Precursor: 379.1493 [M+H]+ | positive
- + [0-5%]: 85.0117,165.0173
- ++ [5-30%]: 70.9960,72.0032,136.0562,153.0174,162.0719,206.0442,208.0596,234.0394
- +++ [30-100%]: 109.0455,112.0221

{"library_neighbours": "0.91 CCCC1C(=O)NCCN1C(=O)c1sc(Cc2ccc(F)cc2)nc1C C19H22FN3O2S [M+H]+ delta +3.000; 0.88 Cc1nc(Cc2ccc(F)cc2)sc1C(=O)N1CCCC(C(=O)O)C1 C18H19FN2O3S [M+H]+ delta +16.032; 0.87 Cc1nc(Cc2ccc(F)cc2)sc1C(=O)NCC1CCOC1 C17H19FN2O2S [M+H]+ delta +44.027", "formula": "C19H23FN2O3S", "precursor_ion": "C19H24FN2O3S+", "fragments": "206.0442 C11H9FNS+; 112.0221 C5H6NS+; 109.0455 C7H6F+", "diagnostic_ions": "109.0455 = fluorobenzyl", "smiles": "c1(F)ccc(Cc2nc(C)c(C(=O)N(CCC(=O)O)CC(C)C)s2)cc1", "name": "3-(1-{2-[(4-fluorophenyl)methyl]-4-methyl-1,3-thiazol-5-yl}-N-(2-methylpropyl)formamido)propanoic acid", "instrument": "Bruker timsTOF Pro 2", "collision_energy": "60 eV", "ccs": "190.9"}
